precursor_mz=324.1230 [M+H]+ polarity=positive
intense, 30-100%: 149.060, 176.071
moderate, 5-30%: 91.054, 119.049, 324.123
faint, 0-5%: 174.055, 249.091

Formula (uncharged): C19H17NO4. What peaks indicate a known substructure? 91.054 = benzyl/tropylium. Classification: Alkaloids and derivatives > Protoberberine alkaloids and derivatives. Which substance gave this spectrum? (S)-Stylopine. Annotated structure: c12c(ccc3c1OCO3)CC1c3cc4c(cc3CCN1C2)OCO4. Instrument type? Orbitrap ID-X. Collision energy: 45% (normalized).
